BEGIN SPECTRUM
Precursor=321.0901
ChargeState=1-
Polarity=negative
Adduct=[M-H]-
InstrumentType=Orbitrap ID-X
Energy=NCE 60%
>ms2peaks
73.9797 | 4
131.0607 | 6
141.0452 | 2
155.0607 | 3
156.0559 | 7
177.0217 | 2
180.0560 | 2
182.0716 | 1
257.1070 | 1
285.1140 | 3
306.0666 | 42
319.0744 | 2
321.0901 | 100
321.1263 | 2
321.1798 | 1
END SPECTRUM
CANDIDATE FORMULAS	C11H22F3O3PS (-1.7 ppm), C18H15ClN4 (-3.6 ppm), C12H19ClF4O3 (+4.6 ppm); 35 CHNOPSFCl formulas within 5 ppm
FORMULA	C18H15ClN4
PRECURSOR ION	C18H14ClN4-
FRAGMENTS	306.0666 C17H11ClN4-, 155.0607 C10H7N2-, 131.0607 C8H7N2-
NEUTRAL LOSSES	CH3 (a methyl radical) to 306.0666
SMILES	Cc1cc2c(cc1Cl)Nc1cc(-c3ccccc3)nnc1N2C
NAME	7-chloro-8,10-dimethyl-3-phenyl-5,10-dihydropyridazino[3,4-b]quinoxaline
